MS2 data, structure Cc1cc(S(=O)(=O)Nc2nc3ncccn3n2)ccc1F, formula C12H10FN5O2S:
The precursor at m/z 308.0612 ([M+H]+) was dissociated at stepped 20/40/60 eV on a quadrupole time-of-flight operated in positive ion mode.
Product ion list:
{"mz": [80.037, 83.030, 95.048, 109.045, 135.054, 149.051, 201.070, 242.084, 290.051, 308.061],
 "relInt": [2, 2, 3, 8, 58, 13, 4, 12, 2, 100]}
